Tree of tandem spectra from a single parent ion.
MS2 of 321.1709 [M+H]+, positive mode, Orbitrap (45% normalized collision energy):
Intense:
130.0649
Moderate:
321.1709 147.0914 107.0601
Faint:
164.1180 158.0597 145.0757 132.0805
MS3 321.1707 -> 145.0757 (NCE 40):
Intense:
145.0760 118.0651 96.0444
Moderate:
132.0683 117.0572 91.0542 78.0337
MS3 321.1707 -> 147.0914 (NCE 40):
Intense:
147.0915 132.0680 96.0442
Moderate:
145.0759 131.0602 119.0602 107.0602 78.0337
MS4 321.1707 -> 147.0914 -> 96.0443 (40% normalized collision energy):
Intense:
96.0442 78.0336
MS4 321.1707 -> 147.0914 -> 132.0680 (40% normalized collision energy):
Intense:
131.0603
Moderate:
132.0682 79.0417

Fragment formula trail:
C19H21N4O+ -(C10H12N2O)-> C9H9N2+
C19H21N4O+ -(C10H10N2O)-> C9H11N2+ -(CH3)-> C8H8N2+
{"formula": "C19H20N4O", "smiles": "c12ccccc1ccn2CC(=O)NC1CCN(c2ccccn2)C1"}
